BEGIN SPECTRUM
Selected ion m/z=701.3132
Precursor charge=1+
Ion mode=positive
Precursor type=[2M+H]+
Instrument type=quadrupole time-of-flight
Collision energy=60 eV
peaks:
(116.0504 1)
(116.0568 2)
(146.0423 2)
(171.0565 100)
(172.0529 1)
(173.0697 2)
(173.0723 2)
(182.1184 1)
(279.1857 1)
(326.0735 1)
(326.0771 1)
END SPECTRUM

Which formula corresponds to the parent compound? C20H19FN4O. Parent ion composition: C40H39F2N8O2+. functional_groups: amide, aniline nitrogen, benzene ring, piperazine, pyrazole, aryl fluoride. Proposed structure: O=C(c1cnn(-c2ccccc2)c1)N1CCN(c2ccc(F)cc2)CC1.
